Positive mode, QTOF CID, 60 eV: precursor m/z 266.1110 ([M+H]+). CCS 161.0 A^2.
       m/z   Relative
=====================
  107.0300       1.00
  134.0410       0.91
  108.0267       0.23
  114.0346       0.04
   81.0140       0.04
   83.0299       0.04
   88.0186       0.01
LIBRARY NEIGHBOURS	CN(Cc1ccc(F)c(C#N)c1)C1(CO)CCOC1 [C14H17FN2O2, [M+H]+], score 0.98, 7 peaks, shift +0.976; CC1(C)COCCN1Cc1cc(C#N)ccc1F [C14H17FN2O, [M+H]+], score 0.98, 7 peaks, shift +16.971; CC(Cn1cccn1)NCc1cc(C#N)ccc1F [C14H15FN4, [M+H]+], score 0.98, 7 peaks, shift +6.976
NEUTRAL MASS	265.1027
FORMULA	C13H13F2N3O
SMILES	N#Cc1cc(CN2CC(F)CC2C(N)=O)ccc1F
